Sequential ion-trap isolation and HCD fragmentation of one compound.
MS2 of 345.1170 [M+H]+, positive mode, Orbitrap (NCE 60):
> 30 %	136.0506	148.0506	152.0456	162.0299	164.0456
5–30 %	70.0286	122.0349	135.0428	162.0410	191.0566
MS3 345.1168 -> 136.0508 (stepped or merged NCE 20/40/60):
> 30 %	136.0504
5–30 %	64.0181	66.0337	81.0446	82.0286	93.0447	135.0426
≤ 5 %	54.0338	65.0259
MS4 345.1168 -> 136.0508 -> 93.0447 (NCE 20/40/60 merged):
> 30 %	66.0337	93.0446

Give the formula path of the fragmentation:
C14H16F3N4O3+ -(C8H10F3NO2)-> C6H6N3O+ -(CHNO)-> C5H5N2+
- Molecular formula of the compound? C14H15F3N4O3
- Enter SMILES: CC1(C)CN(C(=O)c2cnc3[nH]c(=O)[nH]c3c2)CC(C(F)(F)F)O1
